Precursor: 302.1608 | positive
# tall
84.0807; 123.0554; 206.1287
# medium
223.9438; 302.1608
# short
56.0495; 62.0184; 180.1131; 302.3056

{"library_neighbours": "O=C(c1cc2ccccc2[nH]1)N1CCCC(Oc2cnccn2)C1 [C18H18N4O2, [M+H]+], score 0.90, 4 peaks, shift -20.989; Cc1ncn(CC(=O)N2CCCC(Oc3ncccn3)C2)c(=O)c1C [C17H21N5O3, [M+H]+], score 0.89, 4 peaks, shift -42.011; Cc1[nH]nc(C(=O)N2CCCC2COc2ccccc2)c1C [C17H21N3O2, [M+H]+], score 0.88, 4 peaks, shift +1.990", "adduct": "[M+H]+", "neutral_mass": "301.1539", "formula": "C15H19N5O2", "groups": "amide; piperidine; pyrazole", "smiles": "Cc1n[nH]c(C)c1C(=O)N1CCCC(Oc2cnccn2)C1", "instrument": "Orbitrap ID-X", "collision_energy": "NCE 15/20/60 merged"}
